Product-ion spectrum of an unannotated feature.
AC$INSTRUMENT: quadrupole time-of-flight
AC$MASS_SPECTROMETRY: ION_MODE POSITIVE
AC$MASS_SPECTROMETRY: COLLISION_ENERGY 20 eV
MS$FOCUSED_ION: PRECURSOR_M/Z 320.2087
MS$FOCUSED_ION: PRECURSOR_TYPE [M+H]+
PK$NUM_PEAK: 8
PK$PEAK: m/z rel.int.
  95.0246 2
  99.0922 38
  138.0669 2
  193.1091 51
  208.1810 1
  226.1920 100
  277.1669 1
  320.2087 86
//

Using [M+H]+, the arithmetic 320.2087 - 1.0073 gives 319.2014 Da for M.
Candidates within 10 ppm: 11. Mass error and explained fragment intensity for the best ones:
C13H26FN5O3 -1.7 ppm, 100%
C16H25N5O2 +1.9 ppm, 100%
C11H26ClN9 +4.6 ppm, 99%
Fragment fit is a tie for C16H25N5O2 and C13H26FN5O3. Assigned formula C16H25N5O2 (+1.9 ppm, RDBE 7).
Main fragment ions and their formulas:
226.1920 C12H24N3O+, loss of C4H2N2O
193.1091 C9H13N4O+, loss of C7H13NO
99.0922 C5H11N2+, loss of C11H15N3O2
Bond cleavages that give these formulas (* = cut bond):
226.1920 *N1CCN(CC(=O)NC2CCCCC2)CC1
193.1091 *CN1CCN(C(=O)c2cn[nH]c2)CC1
99.0922 *CN1CCN(*)CC1
What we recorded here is N-cyclohexyl-2-[4-(1H-pyrazole-4-carbonyl)piperazin-1-yl]acetamide, with formula C16H25N5O2 and SMILES O=C(CN1CCN(C(=O)c2cn[nH]c2)CC1)NC1CCCCC1.
